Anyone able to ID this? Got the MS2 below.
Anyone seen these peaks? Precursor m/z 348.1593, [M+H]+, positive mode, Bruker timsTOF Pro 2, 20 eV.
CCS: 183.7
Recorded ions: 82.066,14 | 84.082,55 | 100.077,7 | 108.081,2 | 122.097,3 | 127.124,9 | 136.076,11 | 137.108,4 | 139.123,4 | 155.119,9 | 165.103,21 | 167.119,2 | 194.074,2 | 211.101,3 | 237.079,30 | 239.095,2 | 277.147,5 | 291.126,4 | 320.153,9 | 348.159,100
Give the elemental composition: C17H22ClN5O. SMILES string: Cc1c(C(=O)NCCc2cccc(Cl)c2)nnn1C1CCNCC1.
